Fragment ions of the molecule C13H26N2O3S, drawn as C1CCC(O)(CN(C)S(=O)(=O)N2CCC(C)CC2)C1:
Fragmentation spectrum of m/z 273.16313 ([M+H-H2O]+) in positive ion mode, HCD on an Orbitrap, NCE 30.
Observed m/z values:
56.04953	21	C3H6N+
81.06988	70	C6H9+
83.08555	20	C6H11+
98.09648	78	C6H12N+
108.01148	17	C2H6NO2S+
110.09647	25	C7H12N+
166.99550	49
185.00617	21
193.10071	14	C7H17N2O2S+
194.99043	100
205.10074	36	C8H17N2O2S+
273.16373	24	C13H25N2O2S+
